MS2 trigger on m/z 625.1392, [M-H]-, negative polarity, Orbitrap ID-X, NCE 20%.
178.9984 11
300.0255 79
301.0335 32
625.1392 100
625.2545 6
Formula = C27H30O17
Precursor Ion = C27H29O17-
Rdbe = 13
Np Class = Shikimates and Phenylpropanoids; Flavonoids
Smiles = O=c1c(OC2OC(CO)C(OC3OC(CO)C(O)C(O)C3O)C(O)C2O)c(-c2ccc(O)c(O)c2)oc2cc(O)cc(O)c12
Reported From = Prunus persica, Prunus dulcis, Prunus avium
